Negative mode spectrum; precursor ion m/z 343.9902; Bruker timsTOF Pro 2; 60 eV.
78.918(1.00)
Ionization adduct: [M-H]-. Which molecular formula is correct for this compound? C11H12BrN3O5. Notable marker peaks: 78.918 = bromide. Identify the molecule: 1-[2-(5-bromo-2,4-dioxo-1,2,3,4-tetrahydropyrimidin-1-yl)acetyl]pyrrolidine-3-carboxylic acid. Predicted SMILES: O=C(O)C1CCN(C(=O)Cn2cc(Br)c(=O)[nH]c2=O)C1.
